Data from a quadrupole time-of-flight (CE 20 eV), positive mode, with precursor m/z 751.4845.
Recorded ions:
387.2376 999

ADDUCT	[2M+Na]+
FORMULA	C19H32N4O3
RDBE	6
